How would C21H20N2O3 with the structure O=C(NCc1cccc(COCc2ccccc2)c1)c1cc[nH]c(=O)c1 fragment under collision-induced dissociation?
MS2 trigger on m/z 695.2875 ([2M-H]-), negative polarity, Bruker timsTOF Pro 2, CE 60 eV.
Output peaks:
347.1406 100 C21H19N2O3-
255.0770 18 C14H11N2O3-
241.0989 13 C14H13N2O2-
94.0295 17 C5H4NO-
CCS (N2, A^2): 256.5
